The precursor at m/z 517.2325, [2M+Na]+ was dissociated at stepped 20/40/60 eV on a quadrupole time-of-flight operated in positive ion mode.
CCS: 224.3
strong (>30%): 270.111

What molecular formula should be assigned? C14H17NO3. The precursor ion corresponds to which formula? C28H34N2NaO6+. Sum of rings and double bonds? 7.
